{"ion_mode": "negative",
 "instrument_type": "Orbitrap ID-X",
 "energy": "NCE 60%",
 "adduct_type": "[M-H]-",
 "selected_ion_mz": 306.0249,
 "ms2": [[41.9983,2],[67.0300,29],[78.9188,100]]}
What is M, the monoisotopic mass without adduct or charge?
307.0320
PRECURSOR_FORMULA:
C13H13BrN3O-
Main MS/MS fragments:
78.9188 Br-; 67.0300 C3H3N2-
How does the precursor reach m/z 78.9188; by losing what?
C13H13N3O
What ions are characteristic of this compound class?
78.9188 = bromide; 41.9983 = cyanate
Top-ranked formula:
C13H14BrN3O
Groups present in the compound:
amide; benzene ring; imidazole; aryl bromide
What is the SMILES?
c1nccn1CCCNC(=O)c1cccc(Br)c1
